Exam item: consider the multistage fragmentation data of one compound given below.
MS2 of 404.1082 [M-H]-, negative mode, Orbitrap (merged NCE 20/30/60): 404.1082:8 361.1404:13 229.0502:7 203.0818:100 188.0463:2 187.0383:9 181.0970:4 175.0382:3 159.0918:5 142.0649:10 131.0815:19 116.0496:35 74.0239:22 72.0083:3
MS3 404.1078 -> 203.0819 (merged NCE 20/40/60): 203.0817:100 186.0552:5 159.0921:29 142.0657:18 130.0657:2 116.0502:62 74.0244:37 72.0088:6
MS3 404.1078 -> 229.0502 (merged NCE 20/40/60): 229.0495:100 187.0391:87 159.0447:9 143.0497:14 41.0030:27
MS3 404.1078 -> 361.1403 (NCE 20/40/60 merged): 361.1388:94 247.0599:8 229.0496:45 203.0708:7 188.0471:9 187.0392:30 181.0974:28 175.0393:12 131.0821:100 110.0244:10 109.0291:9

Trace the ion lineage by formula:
C22H18N3O3S- -(C11H7NOS)-> C11H11N2O2-
Suggest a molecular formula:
C22H19N3O3S
Enter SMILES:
c12ccccc1c(CC(NC(=O)Cc1csc(-c3ccccc3)n1)C(=O)O)c[nH]2
